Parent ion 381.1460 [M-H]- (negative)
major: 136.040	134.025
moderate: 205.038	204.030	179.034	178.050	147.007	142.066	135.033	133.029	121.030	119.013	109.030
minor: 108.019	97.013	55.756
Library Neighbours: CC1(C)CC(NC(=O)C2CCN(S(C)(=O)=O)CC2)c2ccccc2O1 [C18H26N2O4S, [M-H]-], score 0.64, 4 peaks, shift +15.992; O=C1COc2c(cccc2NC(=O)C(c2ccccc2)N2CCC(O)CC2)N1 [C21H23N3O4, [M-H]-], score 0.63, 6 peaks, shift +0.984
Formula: C21H22N2O5
Smiles: COC(=O)C(NC(=O)CCc1c[nH]c2ccccc12)c1ccc(OC)c(O)c1
Instrument: Bruker timsTOF Pro 2
Collision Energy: 60 eV
Ccs: 208.5
